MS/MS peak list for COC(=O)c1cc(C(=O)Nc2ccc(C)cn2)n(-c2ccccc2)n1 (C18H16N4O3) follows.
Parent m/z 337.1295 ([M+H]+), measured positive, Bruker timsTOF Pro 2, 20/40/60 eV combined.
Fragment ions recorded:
(92.050,15) / (116.050,10) / (171.056,38) / (197.036,19) / (229.062,45) / (305.104,40) / (319.120,32) / (337.131,100)
